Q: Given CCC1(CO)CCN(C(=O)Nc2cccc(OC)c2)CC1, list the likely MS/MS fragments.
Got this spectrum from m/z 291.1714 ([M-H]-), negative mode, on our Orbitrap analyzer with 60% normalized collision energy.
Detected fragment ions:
41.9981|0.20 CNO-
107.0371|1.00 C6H5NO-
122.0605|0.45 C7H8NO-
134.0240|0.11 C7H4NO2-
